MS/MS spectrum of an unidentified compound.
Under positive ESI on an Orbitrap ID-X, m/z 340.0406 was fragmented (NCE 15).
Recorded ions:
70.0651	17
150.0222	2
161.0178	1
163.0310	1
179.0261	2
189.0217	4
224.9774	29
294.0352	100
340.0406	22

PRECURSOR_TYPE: [M+H]+. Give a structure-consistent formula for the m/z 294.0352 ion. C14H13ClNO2S+. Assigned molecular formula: C15H14ClNO4S. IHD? 9. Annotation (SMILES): C1CCC(C(=O)O)N1S(=O)(=O)c1cccc2cccc(Cl)c12.
